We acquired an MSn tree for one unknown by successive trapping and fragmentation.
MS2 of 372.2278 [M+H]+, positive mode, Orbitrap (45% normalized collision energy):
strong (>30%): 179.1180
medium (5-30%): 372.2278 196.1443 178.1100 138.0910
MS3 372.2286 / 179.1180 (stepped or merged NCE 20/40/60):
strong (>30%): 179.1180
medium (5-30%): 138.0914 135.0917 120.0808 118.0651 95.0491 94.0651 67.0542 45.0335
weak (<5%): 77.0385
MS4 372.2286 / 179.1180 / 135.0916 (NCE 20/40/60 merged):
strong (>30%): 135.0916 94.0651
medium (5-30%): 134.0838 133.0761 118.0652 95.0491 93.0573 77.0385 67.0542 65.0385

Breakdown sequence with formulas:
C21H30N3O3+, minus C11H15NO2 gives C10H15N2O+, minus C2H4O gives C8H11N2+
Top-ranked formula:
C21H29N3O3
Please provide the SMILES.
c1(C)nc2c(n1CCO)CCC(NC(=O)Cc1cccc(OC(C)C)c1)C2
